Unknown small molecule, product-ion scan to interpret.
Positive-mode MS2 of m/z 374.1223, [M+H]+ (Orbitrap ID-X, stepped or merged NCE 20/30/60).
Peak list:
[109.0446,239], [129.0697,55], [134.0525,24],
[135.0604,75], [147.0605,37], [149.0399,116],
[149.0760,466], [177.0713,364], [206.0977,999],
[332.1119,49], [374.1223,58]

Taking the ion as [M+H]+, the neutral mass is 374.1223 - 1.0073 = 373.1150 Da.
Within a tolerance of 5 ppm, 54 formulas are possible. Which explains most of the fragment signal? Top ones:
C18H14F3N5O -0.1 ppm, 100%
C20H20FNO3S +0.6 ppm, 100%
C12H16FN7O6 +1.1 ppm, 100%
C13H20FN7OS2 -1.2 ppm, 100%
In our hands C20H20FNO3S and C18H14F3N5O covered the product ions equally; we went with C20H20FNO3S (+0.6 ppm, RDBE 11).
Can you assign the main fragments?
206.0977 C12H13FNO+, loss of C8H8O2S
177.0713 C11H10FO+, loss of C9H11NO2S
149.0760 C10H10F+, loss of C10H11NO3S
149.0399 C9H6FO+, loss of C11H15NO2S
109.0446 C7H6F+, loss of C13H15NO3S; fluorobenzyl
Substructures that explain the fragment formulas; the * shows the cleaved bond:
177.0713 *C(C(=O)C1CC1)c1ccccc1F
109.0446 *C(*)c1ccccc1F
Identification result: Prasugrel (C20H20FNO3S) with SMILES c1(F)ccccc1C(C(=O)C1CC1)N1CCc2sc(OC(C)=O)cc2C1.
